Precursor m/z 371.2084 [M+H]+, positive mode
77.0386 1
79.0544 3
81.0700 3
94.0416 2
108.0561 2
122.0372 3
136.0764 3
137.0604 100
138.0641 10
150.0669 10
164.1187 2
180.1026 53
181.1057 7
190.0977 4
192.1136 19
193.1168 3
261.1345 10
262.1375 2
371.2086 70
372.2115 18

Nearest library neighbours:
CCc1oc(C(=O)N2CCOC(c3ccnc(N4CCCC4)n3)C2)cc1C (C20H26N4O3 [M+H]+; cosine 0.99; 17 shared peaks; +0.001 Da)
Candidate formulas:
C20H26N4O3 (+1.7 ppm), C18H28F2N4S (+2.3 ppm), C10H27FN10O2S (-3.2 ppm), C12H30N6O5S (+3.5 ppm), C16H32ClFN2O4 (-6.3 ppm); 57 CHNOPSFCl formulas within 10 ppm
Empirical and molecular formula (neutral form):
C20H26N4O3
Which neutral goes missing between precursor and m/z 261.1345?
C7H10O
Structural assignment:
CCc1cc(C)c(C(=O)N2CCOC(c3ccnc(N4CCCC4)n3)C2)o1
MS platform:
Bruker timsTOF Pro 2
Collision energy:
20/40/60 eV combined
Collision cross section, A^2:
193.8
